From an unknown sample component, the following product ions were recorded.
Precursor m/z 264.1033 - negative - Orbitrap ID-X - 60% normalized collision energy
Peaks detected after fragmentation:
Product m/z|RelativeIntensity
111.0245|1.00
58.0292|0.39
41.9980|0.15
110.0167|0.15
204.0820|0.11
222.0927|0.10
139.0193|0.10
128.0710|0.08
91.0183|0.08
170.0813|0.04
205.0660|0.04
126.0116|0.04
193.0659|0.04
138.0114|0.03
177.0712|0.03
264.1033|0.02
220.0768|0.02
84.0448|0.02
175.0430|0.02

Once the [M-H]- adduct is accounted for, M = 264.1033 + 1.0073 = 265.1106 Da.
Of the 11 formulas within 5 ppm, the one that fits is C14H16FNO3 (-3.2 ppm, RDBE 7).
Proposed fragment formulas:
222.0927 C12H13FNO2-, loss of ketene (C2H2O)
205.0660 C12H10FO2-, loss of C2H5NO
204.0820 C12H11FNO-, loss of C2H4O2
128.0710 C6H10NO2-, loss of C8H5FO
91.0183 C6H3O-, loss of C8H12FNO2
58.0292 C2H4NO-, loss of C12H11FO2
41.9980 CNO-, loss of C13H15FO2; cyanate
For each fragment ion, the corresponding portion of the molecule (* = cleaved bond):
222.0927 *N1CCC(C(=O)c2cc(F)ccc2O)CC1
205.0660 *CCC(CC*)C(=O)c1cc(F)ccc1O
204.0820 *c1ccc(F)cc1C(=O)C1CCN(*)CC1
91.0183 *c1ccc(O)c(*)c1
Candidate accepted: CC(=O)N1CCC(C(=O)c2cc(F)ccc2O)CC1, C14H16FNO3.
